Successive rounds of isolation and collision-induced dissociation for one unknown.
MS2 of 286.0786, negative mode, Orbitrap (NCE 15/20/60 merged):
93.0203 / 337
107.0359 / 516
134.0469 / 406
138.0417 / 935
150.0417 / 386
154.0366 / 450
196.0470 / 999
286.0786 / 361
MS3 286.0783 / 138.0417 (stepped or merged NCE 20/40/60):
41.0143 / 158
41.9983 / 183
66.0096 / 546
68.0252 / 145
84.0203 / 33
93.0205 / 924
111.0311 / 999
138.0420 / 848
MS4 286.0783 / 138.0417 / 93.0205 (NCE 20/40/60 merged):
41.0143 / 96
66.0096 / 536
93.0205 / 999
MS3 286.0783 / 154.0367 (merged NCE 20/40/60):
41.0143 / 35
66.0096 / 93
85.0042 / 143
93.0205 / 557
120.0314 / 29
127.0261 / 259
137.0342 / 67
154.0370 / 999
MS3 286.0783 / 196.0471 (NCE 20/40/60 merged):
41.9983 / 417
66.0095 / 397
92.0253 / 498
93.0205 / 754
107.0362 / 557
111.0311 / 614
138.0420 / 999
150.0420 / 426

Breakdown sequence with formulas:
C9H12N5O6-, minus C5H8O5 gives C4H4N5O-, minus CH3NO gives C3HN4-
C9H12N5O6-, minus C5H8O4 gives C4H4N5O2-
C9H12N5O6-, minus C3H6O3 gives C6H6N5O3-
1. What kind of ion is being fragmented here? [M-H]-
2. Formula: C9H13N5O6
3. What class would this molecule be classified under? Carbohydrates and carbohydrate conjugates
4. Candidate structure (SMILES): Nc1ncnc(NC2OC(CO)C(O)C2O)c1[N+](=O)[O-]
5. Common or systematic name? Clitocine
6. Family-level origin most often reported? Tricholomataceae
